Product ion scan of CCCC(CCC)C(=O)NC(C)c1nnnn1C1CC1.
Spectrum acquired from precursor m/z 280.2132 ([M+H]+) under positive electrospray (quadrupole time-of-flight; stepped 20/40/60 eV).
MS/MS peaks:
High (>30%)	111.067 154.110
Mid (5-30%)	99.117
Low (<5%)	127.112 137.084
